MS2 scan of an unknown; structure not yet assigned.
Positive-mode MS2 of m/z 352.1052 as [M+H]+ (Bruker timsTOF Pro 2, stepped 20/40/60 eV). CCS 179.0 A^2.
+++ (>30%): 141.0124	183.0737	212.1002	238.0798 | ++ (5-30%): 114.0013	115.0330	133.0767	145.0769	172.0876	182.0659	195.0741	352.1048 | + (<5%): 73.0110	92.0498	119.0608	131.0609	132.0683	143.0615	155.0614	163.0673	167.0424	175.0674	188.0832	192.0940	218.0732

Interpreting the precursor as [M+H]+ gives M = 352.1052 - 1.0073, i.e. 351.0979 Da.
Mass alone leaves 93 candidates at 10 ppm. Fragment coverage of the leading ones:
C12H16F3N5O2S +0.7 ppm, 100%
C13H20F2N3O2PS -0.8 ppm, 100%
C15H18FN5S2 -2.4 ppm, 100%
C15H15F2N5OS +3.9 ppm, 100%
Fragment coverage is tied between C15H15F2N5OS and C15H18FN5S2; the assignment is C15H15F2N5OS (+3.9 ppm, RDBE 10).
Sub-formulas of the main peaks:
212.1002 C10H12F2N3+, loss of C5H4N2OS
195.0741 C10H9F2N2+, loss of C5H7N3OS
183.0737 C9H9F2N2+, loss of C6H7N3OS
141.0124 C5H5N2OS+, loss of C10H11F2N3
115.0330 C4H7N2S+, loss of C11H9F2N3O
Structural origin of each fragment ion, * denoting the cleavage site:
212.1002 *NCCc1nc2ccccc2n1C(F)F
195.0741 *CCc1nc2ccccc2n1C(F)F
183.0737 *Cc1nc2ccccc2n1C(F)F
141.0124 *C(=O)Nc1nc(C)cs1
In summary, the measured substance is Cc1csc(NC(=O)NCCc2nc3ccccc3n2C(F)F)n1, of composition C15H15F2N5OS.
